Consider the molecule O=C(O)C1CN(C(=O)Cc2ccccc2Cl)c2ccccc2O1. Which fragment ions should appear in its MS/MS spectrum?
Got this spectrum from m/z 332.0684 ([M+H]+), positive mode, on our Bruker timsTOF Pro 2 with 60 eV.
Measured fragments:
- +++ (above 30% of base peak): 125.0157
- ++ (5-30%): 89.0386 99.0001 106.0653 134.0603
- + (below 5%): 79.0544
Collision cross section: 167.4
